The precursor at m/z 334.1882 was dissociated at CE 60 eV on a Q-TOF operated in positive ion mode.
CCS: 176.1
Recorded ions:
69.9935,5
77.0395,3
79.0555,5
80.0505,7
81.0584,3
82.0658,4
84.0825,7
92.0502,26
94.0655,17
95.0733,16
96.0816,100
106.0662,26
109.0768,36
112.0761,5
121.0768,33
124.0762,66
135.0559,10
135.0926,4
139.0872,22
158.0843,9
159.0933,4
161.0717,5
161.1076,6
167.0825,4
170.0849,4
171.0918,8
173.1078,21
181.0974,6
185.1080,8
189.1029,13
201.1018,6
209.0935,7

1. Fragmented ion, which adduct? [M+H]+
2. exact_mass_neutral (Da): 333.1801
3. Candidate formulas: C14H28N3O4P (-2.5 ppm), C16H23N5O3 (+2.5 ppm), C10H25F2N5O5 (-4.4 ppm), C16H23F4N3 (-5.7 ppm); 23 CHNOPSFCl formulas within 10 ppm
4. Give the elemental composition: C16H23N5O3
5. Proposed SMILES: Cc1ccc(NC(=O)C2CCN(CCC(=O)NC(N)=O)CC2)nc1
